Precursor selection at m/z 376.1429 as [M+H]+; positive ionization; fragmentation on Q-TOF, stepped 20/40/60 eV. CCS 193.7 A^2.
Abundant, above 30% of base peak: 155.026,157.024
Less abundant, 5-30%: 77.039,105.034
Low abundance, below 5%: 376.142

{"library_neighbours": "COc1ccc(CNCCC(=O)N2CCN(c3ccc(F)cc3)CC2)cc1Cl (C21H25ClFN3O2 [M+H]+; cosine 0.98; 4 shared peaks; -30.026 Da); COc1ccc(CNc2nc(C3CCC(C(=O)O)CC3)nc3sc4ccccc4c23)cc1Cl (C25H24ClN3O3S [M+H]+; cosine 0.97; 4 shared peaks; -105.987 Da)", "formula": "C19H22ClN3O3", "fragments": "155.026 C8H8ClO+; 105.034 C7H5O+; 77.039 C6H5+", "groups": "amide; methoxy; tertiary amine; benzene ring; aryl chloride", "smiles": "COc1ccc(CN(C)CC(=O)Nc2ccc(NC(C)=O)cc2)cc1Cl"}
